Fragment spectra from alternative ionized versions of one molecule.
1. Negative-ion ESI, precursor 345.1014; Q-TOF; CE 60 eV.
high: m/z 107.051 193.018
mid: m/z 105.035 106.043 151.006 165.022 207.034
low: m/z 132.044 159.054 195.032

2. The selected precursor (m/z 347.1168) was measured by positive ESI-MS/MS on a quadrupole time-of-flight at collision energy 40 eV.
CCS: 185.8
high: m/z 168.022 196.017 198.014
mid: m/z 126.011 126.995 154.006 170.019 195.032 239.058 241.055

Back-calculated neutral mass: 346.1087 from 345.1014 as [M-H]-, 346.1095 from 347.1168 as [M+H]+.
formula: C18H19ClN2O3
fragments: from the [M-H]- precursor, 207.034 C10H8ClN2O-; 193.018 C9H6ClN2O-; 165.022 C8H6ClN2-; 151.006 C7H4ClN2-; 107.051 C7H7O-
smiles: CC(=O)Nc1ccc(Cl)c(C(=O)NCCOc2ccc(C)cc2)c1
